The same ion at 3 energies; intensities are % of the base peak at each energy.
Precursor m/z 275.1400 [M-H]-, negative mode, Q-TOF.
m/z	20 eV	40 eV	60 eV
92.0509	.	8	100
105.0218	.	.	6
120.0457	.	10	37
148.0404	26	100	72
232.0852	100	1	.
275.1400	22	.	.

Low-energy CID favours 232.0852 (C12H12N2O3-), whereas high-energy CID favours 92.0509 (C6H6N-).
Q: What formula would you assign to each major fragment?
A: 232.0852 C12H12N2O3-, 148.0404 C8H6NO2-, 120.0457 C7H6NO-, 92.0509 C6H6N-
Q: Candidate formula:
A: C15H20N2O3
Q: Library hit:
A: N-[3-methyl-4-(propan-2-yloxy)phenyl]-5-oxopyrrolidine-2-carboxamide
Q: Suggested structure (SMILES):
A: Cc1cc(NC(=O)C2CCC(=O)N2)ccc1OC(C)C
